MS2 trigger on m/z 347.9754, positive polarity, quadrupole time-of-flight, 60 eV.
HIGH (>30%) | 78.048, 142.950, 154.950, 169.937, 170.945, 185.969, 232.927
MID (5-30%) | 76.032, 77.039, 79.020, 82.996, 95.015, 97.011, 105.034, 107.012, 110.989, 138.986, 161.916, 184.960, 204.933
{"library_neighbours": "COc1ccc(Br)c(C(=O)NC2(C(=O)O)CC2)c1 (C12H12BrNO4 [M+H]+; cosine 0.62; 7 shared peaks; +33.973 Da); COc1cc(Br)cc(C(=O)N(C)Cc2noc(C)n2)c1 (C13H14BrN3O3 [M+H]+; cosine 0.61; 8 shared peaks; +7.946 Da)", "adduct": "[M+H]+", "formula": "C9H10BrN5O3S", "diagnostic_ions": "77.039 = phenyl", "smiles": "COc1ccc(S(=O)(=O)Nc2nnn(C)n2)cc1Br", "name": "3-bromo-4-methoxy-N-(2-methyl-2H-1,2,3,4-tetrazol-5-yl)benzene-1-sulfonamide"}
